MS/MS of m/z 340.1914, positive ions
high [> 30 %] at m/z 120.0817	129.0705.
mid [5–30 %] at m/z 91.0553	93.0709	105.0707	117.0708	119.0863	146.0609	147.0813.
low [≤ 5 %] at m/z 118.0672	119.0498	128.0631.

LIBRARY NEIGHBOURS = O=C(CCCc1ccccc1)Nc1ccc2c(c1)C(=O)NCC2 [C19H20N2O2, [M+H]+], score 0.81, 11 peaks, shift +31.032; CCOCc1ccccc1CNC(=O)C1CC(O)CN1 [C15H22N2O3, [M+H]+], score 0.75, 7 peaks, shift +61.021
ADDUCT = [M+H]+
FORMULA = C21H25NO3
PRECURSOR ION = C21H26NO3+
FRAGMENTS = 147.0813 C10H11O+, 146.0609 C9H8NO+, 129.0705 C10H9+, 120.0817 C8H10N+, 117.0708 C9H9+, 105.0707 C8H9+, 93.0709 C7H9+, 91.0553 C7H7+
SMILES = CCOCc1ccccc1CNC(=O)C1(O)CCc2ccccc2C1
NAME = N-{[2-(ethoxymethyl)phenyl]methyl}-2-hydroxy-1,2,3,4-tetrahydronaphthalene-2-carboxamide
INSTRUMENT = Bruker timsTOF Pro 2
COLLISION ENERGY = 40 eV
CCS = 182.5
